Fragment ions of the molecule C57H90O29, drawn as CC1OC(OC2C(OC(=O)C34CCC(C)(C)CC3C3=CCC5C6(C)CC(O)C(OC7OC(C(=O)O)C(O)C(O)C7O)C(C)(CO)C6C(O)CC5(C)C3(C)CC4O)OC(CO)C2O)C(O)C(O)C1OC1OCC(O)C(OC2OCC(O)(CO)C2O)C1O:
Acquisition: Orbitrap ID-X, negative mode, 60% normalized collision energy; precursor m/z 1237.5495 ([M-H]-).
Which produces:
71.0135=682 C3H3O2-|75.0084=444 C2H3O3-|85.0292=1000 C4H5O2-|87.0085=215 C3H3O3-|99.0087=223 C4H3O3-|113.0242=617 C5H5O3-|131.0345=168 C5H7O4-|143.0345=159 C6H7O4-
